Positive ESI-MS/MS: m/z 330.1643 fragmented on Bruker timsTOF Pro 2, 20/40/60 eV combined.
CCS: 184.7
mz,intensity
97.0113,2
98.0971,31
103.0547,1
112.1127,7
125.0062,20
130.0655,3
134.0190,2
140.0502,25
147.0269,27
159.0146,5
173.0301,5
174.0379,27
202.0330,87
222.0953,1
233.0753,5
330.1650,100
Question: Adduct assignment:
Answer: [M+H]+
Question: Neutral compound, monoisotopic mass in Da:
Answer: 329.1562
Question: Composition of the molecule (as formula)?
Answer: C18H23N3OS
Question: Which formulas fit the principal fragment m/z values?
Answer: 202.0330 C11H8NOS+; 174.0379 C10H8NS+; 173.0301 C10H7NS+; 112.1127 C7H14N+; 98.0971 C6H12N+
Question: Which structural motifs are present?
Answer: amide, tertiary amine, pyridine, piperidine, thiophene
Question: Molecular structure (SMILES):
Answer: CCN1CCC(NC(=O)c2ccc(-c3ccsc3)nc2C)CC1
